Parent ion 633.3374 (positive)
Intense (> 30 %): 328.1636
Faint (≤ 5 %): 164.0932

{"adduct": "[2M+Na]+", "formula": "C16H23N3O3", "fragments": "328.1636 C16H23N3NaO3+", "instrument": "Bruker timsTOF Pro 2", "collision_energy": "stepped 20/40/60 eV", "ccs": "247.4"}
